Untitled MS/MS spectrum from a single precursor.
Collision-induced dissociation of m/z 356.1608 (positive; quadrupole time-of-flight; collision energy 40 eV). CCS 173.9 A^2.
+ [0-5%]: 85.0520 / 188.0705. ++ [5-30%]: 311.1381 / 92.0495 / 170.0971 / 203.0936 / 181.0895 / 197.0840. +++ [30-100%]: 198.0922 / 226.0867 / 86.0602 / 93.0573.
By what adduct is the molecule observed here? [M+H]+. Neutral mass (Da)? 355.1532. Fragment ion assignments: 226.0867 C14H12NO2+; 198.0922 C13H12NO+; 86.0602 C4H8NO+. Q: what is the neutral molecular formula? C19H21N3O4. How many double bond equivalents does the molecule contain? 11. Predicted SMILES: NC(=O)C1COCCN1C(=O)Cc1cccc(OCc2cccnc2)c1.
